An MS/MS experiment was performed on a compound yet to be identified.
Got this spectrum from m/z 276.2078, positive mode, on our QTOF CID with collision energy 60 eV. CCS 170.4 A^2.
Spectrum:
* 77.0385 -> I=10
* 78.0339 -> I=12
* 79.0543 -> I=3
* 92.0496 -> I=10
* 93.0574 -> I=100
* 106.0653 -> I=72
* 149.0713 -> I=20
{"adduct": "[M+H]+", "formula": "C16H25N3O", "rdbe": "6", "groups": "urea; pyridine", "smiles": "C1(CN(C(=O)NCCc2cccnc2)C(C)C)CCC1"}
